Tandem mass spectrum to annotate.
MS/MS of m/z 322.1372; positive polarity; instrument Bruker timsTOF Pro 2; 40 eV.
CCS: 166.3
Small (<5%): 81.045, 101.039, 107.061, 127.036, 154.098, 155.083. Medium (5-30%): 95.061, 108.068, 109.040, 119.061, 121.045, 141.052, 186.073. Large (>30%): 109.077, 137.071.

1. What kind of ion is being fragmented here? [M+H]+
2. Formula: C16H17F2N3O2
3. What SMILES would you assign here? C1OCCC1(NC(=O)CCc1cc(F)ccc1F)c1ncc[nH]1
